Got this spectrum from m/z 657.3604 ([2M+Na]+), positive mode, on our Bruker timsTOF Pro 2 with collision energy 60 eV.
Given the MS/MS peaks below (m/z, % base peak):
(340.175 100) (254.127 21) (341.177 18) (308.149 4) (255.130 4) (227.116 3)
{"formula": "C16H23N5O2", "fragments": "340.175 C16H23N5NaO2+; 308.149 C15H19N5NaO+; 227.116 C12H16N2NaO+", "smiles": "C1CCCC(c2nc(COC)n[nH]2)N1C(=O)c1ccc(C)n1C"}
